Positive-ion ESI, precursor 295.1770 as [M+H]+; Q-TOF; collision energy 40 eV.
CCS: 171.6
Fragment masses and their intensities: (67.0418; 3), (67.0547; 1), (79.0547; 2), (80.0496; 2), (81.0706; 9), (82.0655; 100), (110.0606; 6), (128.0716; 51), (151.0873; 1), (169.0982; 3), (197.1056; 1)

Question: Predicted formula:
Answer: C14H22N4O3
Question: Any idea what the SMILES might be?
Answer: C(=O)(O)C1CC(NC(=O)CCC(C)C)C(n2ccnn2)C1
